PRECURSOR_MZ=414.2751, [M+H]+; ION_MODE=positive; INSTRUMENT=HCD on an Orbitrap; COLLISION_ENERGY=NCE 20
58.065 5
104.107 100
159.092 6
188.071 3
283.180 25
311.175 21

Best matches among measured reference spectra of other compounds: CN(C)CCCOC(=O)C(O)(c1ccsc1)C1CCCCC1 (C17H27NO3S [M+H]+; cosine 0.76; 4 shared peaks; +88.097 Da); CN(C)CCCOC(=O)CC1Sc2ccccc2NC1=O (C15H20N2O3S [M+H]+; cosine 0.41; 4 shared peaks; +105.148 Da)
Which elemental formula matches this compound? C24H35N3O3
MS2 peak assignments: 311.175 C19H23N2O2+, 283.180 C18H23N2O+, 159.092 C10H11N2+, 104.107 C5H14NO+, 58.065 C3H8N+
What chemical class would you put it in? Organic acids and derivatives > Carboxylic acids and derivatives > Amino acids, peptides, and analogues
Give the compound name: N-(3-ETHOXYPROPYL)-3-(1H-INDOL-3-YL)-2-[(4-METHYLCYCLOHEXYL)FORMAMIDO]PROPANAMIDE
Resolved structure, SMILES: CCOCCCNC(=O)C(Cc1c[nH]c2ccccc12)NC(=O)C1CCC(C)CC1
